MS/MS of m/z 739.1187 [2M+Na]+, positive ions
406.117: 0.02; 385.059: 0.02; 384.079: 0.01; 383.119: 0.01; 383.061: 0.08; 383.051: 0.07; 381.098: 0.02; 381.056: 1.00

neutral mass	358.0655
formula	C17H15ClN4OS
instrument	Bruker timsTOF Pro 2
collision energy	stepped 20/40/60 eV
ccs	271.8
